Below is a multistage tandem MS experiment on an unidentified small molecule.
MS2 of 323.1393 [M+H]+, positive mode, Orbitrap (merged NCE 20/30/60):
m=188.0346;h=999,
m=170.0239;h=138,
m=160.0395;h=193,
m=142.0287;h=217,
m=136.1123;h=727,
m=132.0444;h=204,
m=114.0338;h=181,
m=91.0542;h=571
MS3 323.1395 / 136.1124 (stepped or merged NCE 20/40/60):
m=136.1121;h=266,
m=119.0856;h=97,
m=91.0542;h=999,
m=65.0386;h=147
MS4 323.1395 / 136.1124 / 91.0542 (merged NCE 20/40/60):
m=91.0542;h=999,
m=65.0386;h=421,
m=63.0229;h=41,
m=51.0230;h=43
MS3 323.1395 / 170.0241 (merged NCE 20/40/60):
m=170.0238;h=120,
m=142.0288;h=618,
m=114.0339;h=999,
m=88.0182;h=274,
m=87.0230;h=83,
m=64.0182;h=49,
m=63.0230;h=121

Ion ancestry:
C19H19N2O3+, minus C10H5NO3 gives C9H14N+, minus C2H7N gives C7H7+
C19H19N2O3+, minus C9H15NO gives C10H4NO2+
1. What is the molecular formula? C19H18N2O3
2. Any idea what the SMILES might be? c1cc(C=C(C#N)C(=O)NCCCc2ccccc2)cc(O)c1O
3. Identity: TYRPHOSTIN AG 555
